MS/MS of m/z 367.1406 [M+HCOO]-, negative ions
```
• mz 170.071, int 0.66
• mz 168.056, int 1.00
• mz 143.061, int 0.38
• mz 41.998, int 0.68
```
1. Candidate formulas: C18H18N4O2 (-1.8 ppm), C15H24F2O3S (+3.0 ppm), C12H23ClF4N2O (-3.4 ppm), C11H23FN6S2 (+4.4 ppm); 20 CHNOPSFCl formulas within 5 ppm
2. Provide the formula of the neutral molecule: C18H18N4O2
3. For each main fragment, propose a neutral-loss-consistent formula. 170.071 C10H8N3-; 168.056 C10H6N3-; 143.061 C9H7N2-; 41.998 CNO-
4. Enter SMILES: Cc1cc(C(=O)N2CCc3[nH]cnc3C2c2cccnc2)oc1C
5. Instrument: Orbitrap ID-X
6. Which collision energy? 60% (normalized)
